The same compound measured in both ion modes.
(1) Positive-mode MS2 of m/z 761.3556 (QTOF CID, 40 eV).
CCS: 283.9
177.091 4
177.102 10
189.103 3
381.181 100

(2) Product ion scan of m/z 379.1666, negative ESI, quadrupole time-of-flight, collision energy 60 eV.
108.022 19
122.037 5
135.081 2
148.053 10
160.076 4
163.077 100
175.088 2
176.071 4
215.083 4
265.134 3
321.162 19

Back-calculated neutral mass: 380.1742 from 761.3556 as [2M+H]+; 380.1739 from 379.1666 as [M-H]-.
{"formula": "C22H24N2O4", "fragments": "from the [2M+H]+ precursor, 381.181 C22H25N2O4+; 177.102 C10H13N2O+; 177.091 C11H13O2+", "name": "2-[(2,2-dimethyl-2,3-dihydro-1-benzofuran-7-yl)oxy]-N-(2-oxo-2,3,4,5-tetrahydro-1H-1-benzazepin-7-yl)acetamide", "smiles": "CC1(C)Cc2cccc(OCC(=O)Nc3ccc4c(c3)CCCC(=O)N4)c2O1"}
